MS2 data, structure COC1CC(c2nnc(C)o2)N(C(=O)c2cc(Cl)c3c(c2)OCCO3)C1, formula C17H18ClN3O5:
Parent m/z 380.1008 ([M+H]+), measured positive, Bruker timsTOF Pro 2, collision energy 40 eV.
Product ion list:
197.0009:100 C9H6ClO3+ / 169.0058:7 C8H6ClO2+ / 140.9743:5 C6H2ClO2+
Ion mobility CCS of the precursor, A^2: 188.0
